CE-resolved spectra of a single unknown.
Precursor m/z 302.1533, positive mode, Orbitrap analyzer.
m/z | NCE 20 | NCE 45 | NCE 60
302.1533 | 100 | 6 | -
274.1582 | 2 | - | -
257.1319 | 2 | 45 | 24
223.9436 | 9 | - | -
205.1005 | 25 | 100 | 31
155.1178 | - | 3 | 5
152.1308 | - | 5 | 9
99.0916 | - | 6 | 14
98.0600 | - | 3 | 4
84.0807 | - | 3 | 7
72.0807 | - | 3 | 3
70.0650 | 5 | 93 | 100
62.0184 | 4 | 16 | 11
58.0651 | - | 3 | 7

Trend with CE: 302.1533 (C13H24N3O3S+) dominant early, 70.0650 (C4H8N+) dominant late.
1. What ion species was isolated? [M+H]+
2. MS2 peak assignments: 257.1319 C12H21N2O2S+; 205.1005 C8H17N2O2S+; 99.0916 C5H11N2+; 70.0650 C4H8N+; 62.0184 C2H6S+
3. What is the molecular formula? C13H23N3O3S
4. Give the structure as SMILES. C1(N2CCCN(S(=O)(=O)C3CC3)CC2)CCCNC1=O
